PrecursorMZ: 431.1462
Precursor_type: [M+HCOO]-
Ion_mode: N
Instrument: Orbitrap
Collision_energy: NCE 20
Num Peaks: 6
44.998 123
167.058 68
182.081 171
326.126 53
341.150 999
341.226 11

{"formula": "C20H22N2O6", "fragments": "341.150 C19H21N2O4-, 167.058 C8H9NO3-, 44.998 CHO2-", "rdbe": "11", "groups": "amide; methoxy; carbamate; benzene ring", "smiles": "COc1cc(N2CC(CNC(=O)c3ccccc3)OC2=O)cc(OC)c1OC"}
